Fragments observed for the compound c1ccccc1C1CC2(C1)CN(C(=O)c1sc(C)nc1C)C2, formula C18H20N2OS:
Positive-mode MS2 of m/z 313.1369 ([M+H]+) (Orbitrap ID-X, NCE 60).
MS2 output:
42.0339:3 C2H4N+,44.9794:5,54.0338:4 C3H4N+,58.9950:2,70.9948:35,73.0105:13,91.0540:9 C7H7+,112.0213:22 C5H6NS+,114.0370:15 C5H8NS+,129.0697:6 C10H9+,140.0162:100 C6H6NOS+,169.0429:50 C7H9N2OS+,209.0743:12 C10H13N2OS+
